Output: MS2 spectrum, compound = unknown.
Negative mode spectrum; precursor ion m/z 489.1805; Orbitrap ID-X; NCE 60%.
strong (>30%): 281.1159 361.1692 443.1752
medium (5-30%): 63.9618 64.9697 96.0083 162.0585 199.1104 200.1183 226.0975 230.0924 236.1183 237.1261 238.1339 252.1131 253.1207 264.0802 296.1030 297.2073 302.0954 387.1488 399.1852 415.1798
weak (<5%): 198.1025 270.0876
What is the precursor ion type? [M+HCOO]-
Neutral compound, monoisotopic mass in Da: 444.1831
What's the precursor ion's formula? C23H29N4O6S-
Give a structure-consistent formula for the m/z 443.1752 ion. C22H27N4O4S-
Which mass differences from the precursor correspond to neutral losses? CH2O2 (formic acid from the adduct) to 443.1752
Neutral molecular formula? C22H28N4O4S
Note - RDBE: 11
Library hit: 3-[3-(AZEPANE-1-SULFONYL)-4-METHYLPHENYL]-2-ETHYL-4H,5H,6H,7H,8H-PYRAZOLO[1,5-A][1,3]DIAZEPINE-5,8-DIONE
What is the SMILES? CCc1nn2c(c1-c1ccc(C)c(S(=O)(=O)N3CCCCCC3)c1)NC(=O)CCC2=O
